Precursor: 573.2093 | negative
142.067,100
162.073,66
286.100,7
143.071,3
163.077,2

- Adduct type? [2M-H]-
- Formula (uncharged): C12H15F2N3O3
- Major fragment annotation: 162.073 C7H10F2NO-; 142.067 C7H9FNO-
- Identify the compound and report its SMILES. O=C(O)Cn1ccc(NC(=O)C2CCC(F)(F)CC2)n1
- MS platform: Bruker timsTOF Pro 2
- CE: 60 eV
- CCS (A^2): 230.9
